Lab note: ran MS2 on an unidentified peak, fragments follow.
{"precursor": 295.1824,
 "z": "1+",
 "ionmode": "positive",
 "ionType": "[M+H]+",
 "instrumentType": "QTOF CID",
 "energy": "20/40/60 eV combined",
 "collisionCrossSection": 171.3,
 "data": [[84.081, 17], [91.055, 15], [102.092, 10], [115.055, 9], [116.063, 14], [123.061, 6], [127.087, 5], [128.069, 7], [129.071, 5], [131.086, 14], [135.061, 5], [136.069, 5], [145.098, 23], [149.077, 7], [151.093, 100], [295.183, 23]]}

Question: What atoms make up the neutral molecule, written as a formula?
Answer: C16H23FN2O2
Question: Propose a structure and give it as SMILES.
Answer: Cc1cc(C(C)NC(=O)N2CCCC(O)C2)cc(C)c1F
